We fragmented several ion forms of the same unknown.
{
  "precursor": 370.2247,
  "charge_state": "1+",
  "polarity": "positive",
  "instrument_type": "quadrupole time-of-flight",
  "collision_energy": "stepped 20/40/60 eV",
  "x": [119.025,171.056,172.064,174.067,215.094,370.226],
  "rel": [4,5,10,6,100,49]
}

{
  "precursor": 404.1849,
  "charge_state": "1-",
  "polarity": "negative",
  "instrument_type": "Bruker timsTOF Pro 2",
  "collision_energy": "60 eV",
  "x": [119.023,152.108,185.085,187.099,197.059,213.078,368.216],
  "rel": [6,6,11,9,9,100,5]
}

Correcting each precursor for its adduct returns 369.2174 from 370.2247 as [M+H]+; 369.2155 from 404.1849 as [M+Cl]-.
{"formula": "C20H27N5O2", "fragments": "from the [M+H]+ precursor, 215.094 C11H11N4O+; 174.067 C9H8N3O+; 171.056 C10H7N2O+; 119.025 C6H3N2O+", "name": "N-[6-(3,5-dimethyl-1H-pyrazol-1-yl)pyridin-3-yl]-9-oxa-2-azaspiro[5.5]undecane-2-carboxamide", "smiles": "n1c(C)cc(C)n1-c1ccc(NC(=O)N2CCCC3(CCOCC3)C2)cn1"}
